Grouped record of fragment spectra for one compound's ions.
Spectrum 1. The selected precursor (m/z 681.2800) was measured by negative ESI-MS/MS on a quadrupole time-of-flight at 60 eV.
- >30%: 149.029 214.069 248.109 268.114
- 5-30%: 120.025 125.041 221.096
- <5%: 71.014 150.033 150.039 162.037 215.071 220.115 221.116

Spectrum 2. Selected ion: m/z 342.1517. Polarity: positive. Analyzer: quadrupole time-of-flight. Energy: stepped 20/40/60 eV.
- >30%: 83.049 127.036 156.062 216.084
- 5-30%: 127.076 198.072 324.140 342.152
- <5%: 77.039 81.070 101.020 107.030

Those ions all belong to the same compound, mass 341.1436 from 681.2800 as [2M-H]-, 341.1444 from 342.1517 as [M+H]+.
formula	C17H21F2NO4
fragments	from the [M+H]+ precursor, 216.084 C10H12F2NO2+; 156.062 C8H8F2N+; 127.076 C7H11O2+; 127.036 C7H5F2+; 83.049 C5H7O+
smiles	C1CC(CC(=O)N(CCC(=O)O)Cc2cccc(F)c2F)CCO1
